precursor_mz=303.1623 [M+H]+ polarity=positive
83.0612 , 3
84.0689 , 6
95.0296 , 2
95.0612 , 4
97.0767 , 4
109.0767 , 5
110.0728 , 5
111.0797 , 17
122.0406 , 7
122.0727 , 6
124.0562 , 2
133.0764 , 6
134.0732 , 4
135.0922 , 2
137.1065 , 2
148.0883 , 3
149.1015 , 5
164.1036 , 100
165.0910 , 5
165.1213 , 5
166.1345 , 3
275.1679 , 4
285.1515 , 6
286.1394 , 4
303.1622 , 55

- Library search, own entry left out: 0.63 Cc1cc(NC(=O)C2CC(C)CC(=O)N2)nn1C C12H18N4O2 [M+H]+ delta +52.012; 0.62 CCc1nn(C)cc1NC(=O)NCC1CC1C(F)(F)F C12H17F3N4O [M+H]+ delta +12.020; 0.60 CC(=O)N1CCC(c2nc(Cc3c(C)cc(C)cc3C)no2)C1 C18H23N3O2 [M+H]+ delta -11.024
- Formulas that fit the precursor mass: C13H20F2N4O2 (-1.4 ppm), C16H19FN4O (+2.4 ppm), C10H21F3N4O3 (-5.1 ppm), C17H28Cl2 (-5.9 ppm), C12H25ClF2N2O2 (-7.4 ppm); 23 CHNOPSFCl formulas within 10 ppm
- Composition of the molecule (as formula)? C16H19FN4O
- Write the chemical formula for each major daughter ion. 285.1515 C16H18FN4+, 165.0910 C8H11N3O+, 133.0764 C8H9N2+, 122.0406 C7H5FN+, 84.0689 C4H8N2+
- What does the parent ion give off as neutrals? H2O (water) to 285.1515
- Compound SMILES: Cc1c(NC2CCCN(c3ccccc3F)C2=O)cnn1C
- MS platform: Bruker timsTOF Pro 2
- Collision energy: 20/40/60 eV combined
- Collision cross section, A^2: 173.7
